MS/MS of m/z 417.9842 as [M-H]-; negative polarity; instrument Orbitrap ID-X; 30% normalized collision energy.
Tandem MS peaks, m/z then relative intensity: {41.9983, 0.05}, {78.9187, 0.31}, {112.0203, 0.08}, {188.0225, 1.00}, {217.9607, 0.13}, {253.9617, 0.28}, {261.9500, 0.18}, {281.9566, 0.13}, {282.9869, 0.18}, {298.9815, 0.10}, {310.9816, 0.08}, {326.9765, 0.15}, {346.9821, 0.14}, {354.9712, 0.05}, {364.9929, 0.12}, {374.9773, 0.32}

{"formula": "C17H11BrFN3O4", "precursor_ion": "C17H10BrFN3O4-", "fragments": "374.9773 C16H9BrFN2O3-; 346.9821 C15H9BrFN2O2-; 326.9765 C15H8BrN2O2-; 282.9869 C14H8BrN2-; 261.9500 C11H5BrNO2-; 253.9617 C10H6BrFNO-; 188.0225 C9H4N2O3-; 78.9187 Br-", "diagnostic_ions": "78.9187 = bromide", "name": "Ranirestat", "smiles": "O=C1CC2(C(=O)N1)C(=O)N(Cc1ccc(Br)cc1F)C(=O)c1cccn12"}
